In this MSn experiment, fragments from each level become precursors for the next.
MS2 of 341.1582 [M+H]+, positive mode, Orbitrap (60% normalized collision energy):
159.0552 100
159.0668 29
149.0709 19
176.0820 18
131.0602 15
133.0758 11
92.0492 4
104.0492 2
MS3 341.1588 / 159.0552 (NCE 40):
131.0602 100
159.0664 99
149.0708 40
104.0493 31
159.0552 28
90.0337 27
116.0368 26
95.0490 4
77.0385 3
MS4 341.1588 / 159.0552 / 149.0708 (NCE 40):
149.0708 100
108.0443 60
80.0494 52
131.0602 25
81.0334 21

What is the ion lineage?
C16H20F3N4O+, minus C7H13F3N2 gives C9H7N2O+
{"formula": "C16H19F3N4O", "smiles": "Cn1cnc2cc(C(=O)NC3CCN(CC(F)(F)F)CC3)ccc21"}
